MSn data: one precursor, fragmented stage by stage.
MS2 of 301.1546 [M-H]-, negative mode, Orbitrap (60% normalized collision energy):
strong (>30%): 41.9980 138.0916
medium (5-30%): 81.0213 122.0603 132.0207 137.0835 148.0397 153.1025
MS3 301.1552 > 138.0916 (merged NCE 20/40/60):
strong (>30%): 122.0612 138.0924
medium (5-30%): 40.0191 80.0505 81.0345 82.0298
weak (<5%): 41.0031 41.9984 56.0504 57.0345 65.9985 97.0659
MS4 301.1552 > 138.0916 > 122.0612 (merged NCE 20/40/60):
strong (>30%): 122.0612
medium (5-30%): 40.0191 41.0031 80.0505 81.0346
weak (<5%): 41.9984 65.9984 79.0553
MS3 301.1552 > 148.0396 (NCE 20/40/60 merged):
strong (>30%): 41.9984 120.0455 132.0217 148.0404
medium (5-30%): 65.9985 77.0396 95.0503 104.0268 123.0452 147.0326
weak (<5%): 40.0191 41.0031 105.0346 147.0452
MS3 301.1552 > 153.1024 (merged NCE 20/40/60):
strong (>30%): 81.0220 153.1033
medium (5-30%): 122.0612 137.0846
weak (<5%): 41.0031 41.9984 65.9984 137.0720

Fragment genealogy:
C17H21N2O3- -(C9H9NO2)-> C8H12NO- -(CH4)-> C7H8NO-
C17H21N2O3- -(C9H15NO)-> C8H6NO2-
C17H21N2O3- -(C9H8O2)-> C8H13N2O-
Anyone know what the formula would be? C17H22N2O3. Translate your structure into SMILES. COc1ccc(CC(=O)NNC2=CC(=O)CC(C)(C)C2)cc1.
